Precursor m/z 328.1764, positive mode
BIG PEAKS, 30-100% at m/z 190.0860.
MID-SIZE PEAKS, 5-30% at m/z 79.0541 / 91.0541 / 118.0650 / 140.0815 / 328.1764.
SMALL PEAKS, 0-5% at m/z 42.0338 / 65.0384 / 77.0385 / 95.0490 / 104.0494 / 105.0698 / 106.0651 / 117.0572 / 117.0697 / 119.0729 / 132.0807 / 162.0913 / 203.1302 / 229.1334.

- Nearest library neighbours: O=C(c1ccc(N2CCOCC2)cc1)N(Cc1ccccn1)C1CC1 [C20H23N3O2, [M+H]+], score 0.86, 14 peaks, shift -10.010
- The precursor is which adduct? [M+H]+
- Molecular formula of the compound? C17H21N5O2
- Predicted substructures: amide, aniline nitrogen, benzene ring, morpholine
- What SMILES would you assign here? O=C(c1ccc(N2CCOCC2)cc1)N1CC(Cn2ccnn2)C1
- MS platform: Orbitrap ID-X, MSn scans merged into one pseudo-MS2
- CE: stepped or merged NCE 20/30/40/60
